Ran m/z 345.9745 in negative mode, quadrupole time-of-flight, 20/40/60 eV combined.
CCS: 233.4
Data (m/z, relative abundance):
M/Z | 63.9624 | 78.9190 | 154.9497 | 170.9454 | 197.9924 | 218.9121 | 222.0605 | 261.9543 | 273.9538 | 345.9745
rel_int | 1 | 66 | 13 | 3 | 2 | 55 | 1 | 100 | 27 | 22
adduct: [M-H]-
precursor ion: C12H13BrNO4S-
diagnostic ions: 78.9190 = bromide
formula: C12H14BrNO4S
name: 3-bromo-4-[cyclopropyl(ethyl)sulfamoyl]benzoic acid
smiles: CCN(C1CC1)S(=O)(=O)c1ccc(C(=O)O)cc1Br
